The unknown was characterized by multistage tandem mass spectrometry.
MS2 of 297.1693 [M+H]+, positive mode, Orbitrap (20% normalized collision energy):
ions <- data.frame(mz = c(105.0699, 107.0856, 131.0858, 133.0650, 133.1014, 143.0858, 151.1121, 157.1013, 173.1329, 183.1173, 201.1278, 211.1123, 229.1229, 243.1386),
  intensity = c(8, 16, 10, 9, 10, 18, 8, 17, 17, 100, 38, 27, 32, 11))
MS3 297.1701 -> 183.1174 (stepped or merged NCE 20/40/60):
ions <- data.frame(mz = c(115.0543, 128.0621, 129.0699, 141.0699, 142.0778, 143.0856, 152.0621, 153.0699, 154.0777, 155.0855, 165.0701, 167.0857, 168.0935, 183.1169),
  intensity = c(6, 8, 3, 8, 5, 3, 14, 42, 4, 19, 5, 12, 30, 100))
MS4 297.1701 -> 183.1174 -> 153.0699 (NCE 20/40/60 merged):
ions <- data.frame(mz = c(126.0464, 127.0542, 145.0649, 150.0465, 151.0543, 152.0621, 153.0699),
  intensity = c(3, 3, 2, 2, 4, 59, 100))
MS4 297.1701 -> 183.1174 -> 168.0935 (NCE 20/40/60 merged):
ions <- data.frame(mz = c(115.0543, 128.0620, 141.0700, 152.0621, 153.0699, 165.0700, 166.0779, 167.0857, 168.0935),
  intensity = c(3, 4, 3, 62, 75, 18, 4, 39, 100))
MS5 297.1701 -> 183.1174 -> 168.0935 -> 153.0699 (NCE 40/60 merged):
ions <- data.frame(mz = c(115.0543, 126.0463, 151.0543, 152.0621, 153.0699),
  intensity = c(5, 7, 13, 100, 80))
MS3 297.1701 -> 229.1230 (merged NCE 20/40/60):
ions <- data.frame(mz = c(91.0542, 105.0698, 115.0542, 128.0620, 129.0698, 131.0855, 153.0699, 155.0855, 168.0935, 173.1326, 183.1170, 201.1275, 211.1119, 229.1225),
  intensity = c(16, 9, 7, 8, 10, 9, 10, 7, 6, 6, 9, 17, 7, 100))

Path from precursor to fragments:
C16H25O5+ -(C2H10O5)-> C14H15+ -(C2H6)-> C12H9+
C16H25O5+ -(C2H10O5)-> C14H15+ -(CH3)-> C13H12+ -(CH3)-> C12H9+
C16H25O5+ -(CH8O3)-> C15H17O2+
- What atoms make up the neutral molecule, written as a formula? C16H24O5
- Structure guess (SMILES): C1(C)(C=C)CC(O)C(C(=C)C(=O)OC)C(O)C1C(=C)CO
- Proper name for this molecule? METHYL 2-[4-ETHENYL-2,6-DIHYDROXY-3-(3-HYDROXYPROP-1-EN-2-YL)-4-METHYLCYCLOHEXYL]PROP-2-ENOATE
